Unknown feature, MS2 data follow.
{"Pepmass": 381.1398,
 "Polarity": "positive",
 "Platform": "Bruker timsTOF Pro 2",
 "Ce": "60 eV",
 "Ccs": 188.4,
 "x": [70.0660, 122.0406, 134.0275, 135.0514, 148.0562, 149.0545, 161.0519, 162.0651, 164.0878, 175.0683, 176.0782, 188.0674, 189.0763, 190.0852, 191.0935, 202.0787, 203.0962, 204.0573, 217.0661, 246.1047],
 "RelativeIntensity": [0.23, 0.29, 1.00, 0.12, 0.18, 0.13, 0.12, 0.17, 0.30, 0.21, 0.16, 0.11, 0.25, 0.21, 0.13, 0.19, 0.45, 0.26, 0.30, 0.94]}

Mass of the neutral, [M+H]+ basis: 381.1398 - 1.0073 = 380.1325 Da
For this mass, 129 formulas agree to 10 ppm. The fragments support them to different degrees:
C17H19ClF2N6 -0.7 ppm, 96%
C15H15F3N8O +1.1 ppm, 93%
C17H21FN4O3S +1.8 ppm, 100%
C12H16F4N8O2 -1.9 ppm, 93%
Preferred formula C17H21FN4O3S -- +1.8 ppm, RDBE 9, strongest fragment support.
Annotated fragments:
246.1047 C13H13FN3O+, loss of C4H9NO2S
204.0573 C10H7FN3O+, loss of C7H15NO2S
202.0787 C11H9FN3+, loss of C6H13NO3S
175.0683 C10H8FN2+, loss of C7H14N2O3S
162.0651 C8H8N3O+, loss of C9H14FNO2S
161.0519 C9H6FN2+, loss of C8H16N2O3S
134.0275 C4H8NO2S+, loss of C13H14FN3O
70.0660 C4H8N+, loss of C13H14FN3O3S
The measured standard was 2-(1,1-dioxo-1lambda6,2-thiazolidin-2-yl)-N-[1-(4-fluorophenyl)-5-propyl-1H-pyrazol-4-yl]acetamide (C17H21FN4O3S), SMILES CCCc1c(NC(=O)CN2CCCS2(=O)=O)cnn1-c1ccc(F)cc1.
